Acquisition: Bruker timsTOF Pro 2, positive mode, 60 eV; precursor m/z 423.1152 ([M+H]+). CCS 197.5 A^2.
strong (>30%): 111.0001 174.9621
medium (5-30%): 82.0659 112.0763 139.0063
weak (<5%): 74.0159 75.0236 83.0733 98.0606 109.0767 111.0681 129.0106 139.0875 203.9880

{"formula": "C20H23ClN2O4S", "fragments": "174.9621 C6H4ClO2S+, 111.0001 C6H4Cl+, 82.0659 C5H8N+", "smiles": "O=C(NCCOc1ccccc1)C1CCN(S(=O)(=O)c2ccc(Cl)cc2)CC1"}
